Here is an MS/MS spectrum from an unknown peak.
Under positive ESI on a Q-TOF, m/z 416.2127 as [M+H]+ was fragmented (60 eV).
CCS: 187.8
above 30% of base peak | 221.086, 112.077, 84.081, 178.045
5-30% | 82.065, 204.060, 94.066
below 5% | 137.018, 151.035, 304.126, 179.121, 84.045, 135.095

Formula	C21H29N5O2S
Smiles	CC(C)(C)C(=O)N1CCC(C(=O)N2CCN(c3nc4cccnc4s3)CC2)CC1
